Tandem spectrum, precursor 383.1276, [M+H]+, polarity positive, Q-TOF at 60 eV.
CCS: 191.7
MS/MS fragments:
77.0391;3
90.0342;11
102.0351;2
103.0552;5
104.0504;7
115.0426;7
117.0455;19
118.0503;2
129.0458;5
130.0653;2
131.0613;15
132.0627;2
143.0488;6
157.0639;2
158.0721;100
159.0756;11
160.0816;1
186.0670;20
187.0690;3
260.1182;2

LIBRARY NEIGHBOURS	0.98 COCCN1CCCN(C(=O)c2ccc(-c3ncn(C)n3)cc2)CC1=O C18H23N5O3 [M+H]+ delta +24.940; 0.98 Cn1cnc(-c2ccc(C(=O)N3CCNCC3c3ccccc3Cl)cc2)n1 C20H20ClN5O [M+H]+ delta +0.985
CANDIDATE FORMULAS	C20H19ClN4O2 (+1.8 ppm), C12H22F4N2O5S (+4.6 ppm), C23H23FS2 (-5.8 ppm), C17H25ClF2O3S (+5.8 ppm), C17H29Cl2O3P (-7.4 ppm); 149 CHNOPSFCl formulas within 10 ppm
FORMULA	C20H19ClN4O2
FRAGMENTS	186.0670 C10H8N3O+, 158.0721 C9H8N3+, 90.0342 C6H4N+
SMILES	Cn1cnc(-c2ccc(C(=O)N3CCOC(c4ccccc4Cl)C3)cc2)n1
NAME	2-(2-chlorophenyl)-4-[4-(1-methyl-1H-1,2,4-triazol-3-yl)benzoyl]morpholine
